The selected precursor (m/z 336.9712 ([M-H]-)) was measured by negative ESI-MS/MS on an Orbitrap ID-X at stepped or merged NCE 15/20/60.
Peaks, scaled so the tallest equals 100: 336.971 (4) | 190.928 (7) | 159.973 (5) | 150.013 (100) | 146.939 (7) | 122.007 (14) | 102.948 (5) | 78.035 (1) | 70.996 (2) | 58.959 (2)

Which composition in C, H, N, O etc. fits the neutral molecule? C13H8Cl2N4OS
Compound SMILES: O=C(Nc1ccc(Cl)c(Cl)c1)Nc1ccc2nnsc2c1
Which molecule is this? BTdCPU
